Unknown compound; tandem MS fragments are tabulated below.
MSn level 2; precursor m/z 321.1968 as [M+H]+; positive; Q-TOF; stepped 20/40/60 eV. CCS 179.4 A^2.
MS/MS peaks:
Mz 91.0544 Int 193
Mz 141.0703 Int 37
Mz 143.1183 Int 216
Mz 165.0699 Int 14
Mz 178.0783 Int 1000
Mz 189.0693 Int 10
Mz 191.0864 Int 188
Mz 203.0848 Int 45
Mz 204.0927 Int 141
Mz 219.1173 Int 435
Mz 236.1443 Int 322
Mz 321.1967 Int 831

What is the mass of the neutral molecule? 320.1889. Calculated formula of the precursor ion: C21H25N2O+. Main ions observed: 236.1443 C17H18N+, 219.1173 C17H15+, 178.0783 C14H10+, 143.1183 C7H15N2O+, 91.0544 C7H7+. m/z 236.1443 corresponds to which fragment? C17H18N+. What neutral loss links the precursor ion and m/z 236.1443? C4H7NO. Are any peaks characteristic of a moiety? 91.0544 = benzyl/tropylium. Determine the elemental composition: C21H24N2O. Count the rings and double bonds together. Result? 11. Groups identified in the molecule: urea, benzene ring. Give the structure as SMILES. C(C)CNC(=O)NCC1CC2c3ccccc3C1c1ccccc12.
